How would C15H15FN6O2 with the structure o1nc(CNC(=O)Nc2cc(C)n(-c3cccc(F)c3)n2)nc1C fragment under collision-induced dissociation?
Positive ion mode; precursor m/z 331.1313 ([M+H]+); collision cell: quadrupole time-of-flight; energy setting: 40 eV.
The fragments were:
peak_mz;height;assignment
91.0544;5;
135.0482;8;
148.0563;13;
149.0541;8;
150.0716;8;
151.0672;6;
163.0670;2;C9H8FN2+
175.0667;9;C10H8FN2+
178.0411;3;
190.0778;2;C10H9FN3+
192.0939;38;C10H11FN3+
218.0732;100;C11H9FN3O+
CCS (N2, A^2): 180.0
